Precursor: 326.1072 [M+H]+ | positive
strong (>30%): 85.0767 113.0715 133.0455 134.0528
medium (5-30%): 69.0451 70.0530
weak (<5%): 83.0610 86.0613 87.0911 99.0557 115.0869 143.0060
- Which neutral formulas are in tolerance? C15H17ClFN3O2 (+1.8 ppm), C10H18Cl2FN7 (+4.4 ppm), C9H18F3NO8 (+4.5 ppm); 55 CHNOPSFCl formulas within 10 ppm
- What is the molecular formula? C15H17ClFN3O2
- MS2 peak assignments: 143.0060 C7H5ClF+; 134.0528 C9H7F+; 133.0455 C9H6F+; 113.0715 C5H9N2O+; 86.0613 C4H8NO+; 85.0767 C4H9N2+; 70.0530 C3H6N2+; 69.0451 C3H5N2+
- What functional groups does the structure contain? lactam, urea, benzene ring, piperazine, aryl fluoride, aryl chloride
- Resolved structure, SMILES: CN1CCN(C(=O)NC2CC2c2ccc(Cl)c(F)c2)CC1=O
- Instrument: Bruker timsTOF Pro 2
- CE: 60 eV
- CCS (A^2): 183.2
